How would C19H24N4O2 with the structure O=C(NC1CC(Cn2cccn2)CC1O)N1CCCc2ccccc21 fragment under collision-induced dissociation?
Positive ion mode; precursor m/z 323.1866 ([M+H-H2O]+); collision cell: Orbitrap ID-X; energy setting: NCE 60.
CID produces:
	69.0443 78 C3H5N2+
	79.0538 100 C6H7+
	91.0538 11 C7H7+
	95.0487 15 C6H7O+
	106.0647 11 C7H8N+
	132.0440 21 C8H6NO+
	132.0803 9 C9H10N+
	134.0962 6 C9H12N+
	142.0648 4 C10H8N+
	160.0753 13 C10H10NO+
	190.0970 9 C10H12N3O+
